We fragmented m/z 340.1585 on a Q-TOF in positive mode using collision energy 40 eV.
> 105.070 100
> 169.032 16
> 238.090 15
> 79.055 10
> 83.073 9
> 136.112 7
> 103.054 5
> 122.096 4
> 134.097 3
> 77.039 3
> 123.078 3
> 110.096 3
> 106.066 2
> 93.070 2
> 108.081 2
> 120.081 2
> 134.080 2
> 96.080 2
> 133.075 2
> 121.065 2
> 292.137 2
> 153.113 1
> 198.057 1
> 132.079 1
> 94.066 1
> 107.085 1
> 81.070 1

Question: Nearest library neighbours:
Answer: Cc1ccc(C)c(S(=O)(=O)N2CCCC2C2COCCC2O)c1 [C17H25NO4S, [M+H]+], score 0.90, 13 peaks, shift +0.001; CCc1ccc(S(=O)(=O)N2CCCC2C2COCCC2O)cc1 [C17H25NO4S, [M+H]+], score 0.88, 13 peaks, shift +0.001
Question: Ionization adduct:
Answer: [M+H]+
Question: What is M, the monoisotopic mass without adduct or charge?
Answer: 339.1504
Question: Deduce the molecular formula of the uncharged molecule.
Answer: C17H25NO4S
Question: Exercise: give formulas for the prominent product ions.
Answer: 238.090 C12H16NO2S+; 169.032 C8H9O2S+; 136.112 C9H14N+; 122.096 C8H12N+; 105.070 C8H9+; 103.054 C8H7+; 83.073 C5H9N+; 79.055 C6H7+
Question: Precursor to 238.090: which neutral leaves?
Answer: C5H10O2
Question: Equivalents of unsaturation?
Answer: 6
Question: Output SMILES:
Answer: CCc1cccc(S(=O)(=O)N2CCCC2C2COCCC2O)c1
